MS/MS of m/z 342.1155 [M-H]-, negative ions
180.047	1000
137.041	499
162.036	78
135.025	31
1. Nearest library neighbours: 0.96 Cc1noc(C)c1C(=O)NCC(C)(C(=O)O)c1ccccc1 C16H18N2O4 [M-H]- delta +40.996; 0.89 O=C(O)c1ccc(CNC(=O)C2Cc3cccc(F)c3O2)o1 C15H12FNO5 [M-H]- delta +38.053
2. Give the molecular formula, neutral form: C19H18FNO4
3. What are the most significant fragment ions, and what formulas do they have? 180.047 C9H7FNO2-, 162.036 C9H5FNO-, 137.041 C8H6FO-
4. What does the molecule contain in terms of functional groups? carboxylic acid, amide, benzene ring, aryl fluoride
5. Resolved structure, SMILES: CC(CNC(=O)C1Cc2cc(F)ccc2O1)(C(=O)O)c1ccccc1
6. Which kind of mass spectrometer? Bruker timsTOF Pro 2
7. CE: 20/40/60 eV combined
8. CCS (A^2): 181.7
